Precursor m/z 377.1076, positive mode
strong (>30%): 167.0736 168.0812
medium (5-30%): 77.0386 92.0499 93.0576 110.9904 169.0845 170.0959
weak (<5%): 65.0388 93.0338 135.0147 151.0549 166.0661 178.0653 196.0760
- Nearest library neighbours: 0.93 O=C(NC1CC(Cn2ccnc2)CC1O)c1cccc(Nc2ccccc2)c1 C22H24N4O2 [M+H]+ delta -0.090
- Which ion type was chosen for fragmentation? [M+H]+
- Formula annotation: C20H16N4O2S
- Fragmentation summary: 168.0812 C12H10N+; 167.0736 C12H9N+; 93.0576 C6H7N+; 92.0499 C6H6N+; 77.0386 C6H5+
- Give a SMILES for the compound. O=C(NCc1noc(-c2cccs2)n1)N(c1ccccc1)c1ccccc1
- Which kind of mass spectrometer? Bruker timsTOF Pro 2
- Collision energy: 60 eV
- Collision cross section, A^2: 190.8
